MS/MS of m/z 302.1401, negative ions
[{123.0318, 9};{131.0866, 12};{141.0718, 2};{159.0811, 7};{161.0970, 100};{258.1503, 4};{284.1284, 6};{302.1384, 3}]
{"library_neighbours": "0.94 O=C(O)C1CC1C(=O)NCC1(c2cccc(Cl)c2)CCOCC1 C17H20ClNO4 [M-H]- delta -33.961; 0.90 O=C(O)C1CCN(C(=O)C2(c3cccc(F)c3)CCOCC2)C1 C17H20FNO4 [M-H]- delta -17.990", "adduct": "[M-H]-", "candidate_formulas": "C17H21NO4 (+1.0 ppm), C12H22ClN5O2 (+3.9 ppm), C10H18FN7O3 (+6.1 ppm); 23 CHNOPSFCl formulas within 10 ppm", "formula": "C17H21NO4", "smiles": "O=C(O)C1CC1C(=O)NCC1(c2ccccc2)CCOCC1", "name": "2-{[(4-phenyloxan-4-yl)methyl]carbamoyl}cyclopropane-1-carboxylic acid", "instrument": "Bruker timsTOF Pro 2", "collision_energy": "40 eV", "ccs": "172.2"}
